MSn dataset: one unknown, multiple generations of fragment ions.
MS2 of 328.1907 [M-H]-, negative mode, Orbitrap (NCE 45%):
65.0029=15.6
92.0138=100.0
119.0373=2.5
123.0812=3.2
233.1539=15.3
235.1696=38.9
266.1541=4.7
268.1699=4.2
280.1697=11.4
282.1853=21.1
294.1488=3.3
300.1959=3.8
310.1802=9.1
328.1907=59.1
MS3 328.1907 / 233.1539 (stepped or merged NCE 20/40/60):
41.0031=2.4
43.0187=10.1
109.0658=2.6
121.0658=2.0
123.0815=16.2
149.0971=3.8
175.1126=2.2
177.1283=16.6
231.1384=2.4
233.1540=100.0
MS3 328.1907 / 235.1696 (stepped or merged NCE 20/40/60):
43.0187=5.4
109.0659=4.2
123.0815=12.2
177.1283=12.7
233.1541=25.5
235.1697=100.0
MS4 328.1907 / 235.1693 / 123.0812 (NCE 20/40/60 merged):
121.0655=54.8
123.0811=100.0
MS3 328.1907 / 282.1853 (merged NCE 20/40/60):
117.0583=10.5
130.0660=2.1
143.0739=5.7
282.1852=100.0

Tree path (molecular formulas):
C20H26NO3-, minus C5H5NO gives C15H21O2-
C20H26NO3-, minus C5H3NO gives C15H23O2-, minus C7H12O gives C8H11O-
C20H26NO3-, minus CH2O2 gives C19H24NO-
Anyone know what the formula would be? C20H27NO3
What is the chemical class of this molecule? Estrane steroids
Exam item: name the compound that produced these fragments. Trilostane
Putative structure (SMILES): CC12CCC3C(CCC45OC4C(O)=C(C#N)CC35C)C1CCC2O
